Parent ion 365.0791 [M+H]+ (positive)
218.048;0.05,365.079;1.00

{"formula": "C19H13ClN4O2", "smiles": "c12cnccn1c(Nc1cccc(C(=O)O)c1)c(-c1cccc(Cl)c1)n2", "instrument": "Orbitrap ID-X", "collision_energy": "NCE 20%"}
